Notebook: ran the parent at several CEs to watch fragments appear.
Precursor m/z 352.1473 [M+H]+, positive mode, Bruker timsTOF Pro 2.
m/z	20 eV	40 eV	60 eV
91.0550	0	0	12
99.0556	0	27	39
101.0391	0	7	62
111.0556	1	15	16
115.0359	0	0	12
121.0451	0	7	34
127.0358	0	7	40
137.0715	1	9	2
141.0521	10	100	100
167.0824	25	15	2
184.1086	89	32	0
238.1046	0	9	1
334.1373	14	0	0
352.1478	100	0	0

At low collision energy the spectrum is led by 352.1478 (C17H20F2N3O3+); at high energy, 141.0521 (C8H7F2+) takes over.
FRAGMENTS	334.1373 C17H18F2N3O2+, 184.1086 C8H14N3O2+, 141.0521 C8H7F2+, 127.0358 C7H5F2+, 121.0451 C8H6F+, 115.0359 C6H5F2+, 111.0556 C5H7N2O+, 101.0391 C8H5+
FORMULA	C17H19F2N3O3
SMILES	Cn1cc(OC2COCC2NC(=O)CCc2cccc(F)c2F)cn1
